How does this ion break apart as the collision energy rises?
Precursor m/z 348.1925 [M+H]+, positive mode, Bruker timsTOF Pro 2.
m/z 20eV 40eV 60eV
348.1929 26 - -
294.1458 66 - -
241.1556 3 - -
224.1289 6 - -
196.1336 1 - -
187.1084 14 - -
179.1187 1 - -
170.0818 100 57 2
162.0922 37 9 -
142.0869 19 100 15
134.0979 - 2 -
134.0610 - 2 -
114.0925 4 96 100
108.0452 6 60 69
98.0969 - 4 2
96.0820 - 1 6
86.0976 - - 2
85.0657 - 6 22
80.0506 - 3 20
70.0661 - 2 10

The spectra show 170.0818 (C8H12NO3+) as the strongest signal at low energy, with 114.0925 (C6H12NO+) taking its place at high energy.
Major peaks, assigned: 294.1458 C14H20N3O4+; 187.1084 C8H15N2O3+; 170.0818 C8H12NO3+; 162.0922 C10H12NO+; 142.0869 C7H12NO2+; 114.0925 C6H12NO+; 108.0452 C6H6NO+; 85.0657 C5H9O+. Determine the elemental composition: C18H25N3O4. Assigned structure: O=C(CN1CCCCC(O)C1=O)NCc1ccc(OCC2CC2)nc1.
